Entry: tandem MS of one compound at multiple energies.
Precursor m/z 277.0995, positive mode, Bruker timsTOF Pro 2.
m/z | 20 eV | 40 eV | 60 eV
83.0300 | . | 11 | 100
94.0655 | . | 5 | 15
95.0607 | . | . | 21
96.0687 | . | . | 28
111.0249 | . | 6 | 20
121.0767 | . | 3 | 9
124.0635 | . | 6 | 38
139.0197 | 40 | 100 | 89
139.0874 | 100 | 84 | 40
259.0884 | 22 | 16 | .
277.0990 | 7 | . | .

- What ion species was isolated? [M+H]+
- Top-ranked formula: C14H13FN2O3
- Name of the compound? 2-fluoro-4-hydroxy-N-(2-methoxy-5-methylpyridin-3-yl)benzamide
- Write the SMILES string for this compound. COc1ncc(C)cc1NC(=O)c1ccc(O)cc1F
